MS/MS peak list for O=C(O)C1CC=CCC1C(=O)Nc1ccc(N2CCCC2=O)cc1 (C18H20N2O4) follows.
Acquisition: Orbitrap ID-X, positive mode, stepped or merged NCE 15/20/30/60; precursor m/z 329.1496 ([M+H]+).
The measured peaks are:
over 30%:
175.0864 [C10H11N2O+], 177.1022 [C10H13N2O+], 311.1390 [C18H19N2O3+]
5 to 30%:
69.0331 [C4H5O+], 79.0538 [C6H7+], 81.0695 [C6H9+], 132.0804 [C9H10N+], 203.0813 [C11H11N2O2+], 229.0972 [C13H13N2O2+], 283.1442 [C17H19N2O2+], 329.1494 [C18H21N2O4+]
up to 5%:
97.0645 [C6H9O+], 107.0487 [C7H7O+], 107.0599 [C6H7N2+], 121.0757 [C7H9N2+], 153.0545 [C8H9O3+], 159.0914 [C10H11N2+], 241.0970 [C14H13N2O2+]
